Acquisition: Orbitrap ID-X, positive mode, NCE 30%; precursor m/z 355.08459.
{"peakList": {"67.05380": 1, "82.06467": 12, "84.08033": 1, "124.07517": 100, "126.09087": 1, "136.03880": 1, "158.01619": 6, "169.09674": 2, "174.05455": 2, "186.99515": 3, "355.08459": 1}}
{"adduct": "[M+H]+", "formula": "C16H16ClFN2O4", "groups": "carboxylic acid; amide; benzene ring; aryl fluoride; aryl chloride", "smiles": "Cc1noc(C)c1C(C)C(=O)NC(C(=O)O)c1ccc(Cl)c(F)c1"}
